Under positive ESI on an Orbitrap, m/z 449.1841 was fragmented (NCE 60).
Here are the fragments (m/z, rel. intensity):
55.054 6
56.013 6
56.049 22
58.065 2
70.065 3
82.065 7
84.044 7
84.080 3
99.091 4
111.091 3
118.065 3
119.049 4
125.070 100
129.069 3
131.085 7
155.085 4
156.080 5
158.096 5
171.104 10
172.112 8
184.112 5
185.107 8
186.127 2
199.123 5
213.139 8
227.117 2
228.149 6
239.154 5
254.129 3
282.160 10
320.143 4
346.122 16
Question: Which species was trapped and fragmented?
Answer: [M+H]+
Question: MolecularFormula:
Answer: C21H28N4O5S
Question: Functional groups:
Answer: ester; methoxy; sulfonamide; urea; benzene ring
Question: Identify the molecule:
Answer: METHYL N-({4-[4-METHYL-5-(4-METHYLPHENYL)-1,1-DIOXIDO-3-ISOTHIAZOLYL]-1,4-DIAZEPAN-1-YL}CARBONYL)ALANINATE
Question: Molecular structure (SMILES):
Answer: COC(=O)C(C)NC(=O)N1CCCN(C2=NS(=O)(=O)C(c3ccc(C)cc3)=C2C)CC1
